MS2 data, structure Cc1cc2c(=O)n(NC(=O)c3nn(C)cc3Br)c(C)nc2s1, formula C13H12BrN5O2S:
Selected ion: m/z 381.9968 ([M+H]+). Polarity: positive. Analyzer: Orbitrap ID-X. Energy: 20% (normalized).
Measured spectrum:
179.028:123 181.043:999 186.950:170 204.961:156 381.997:823
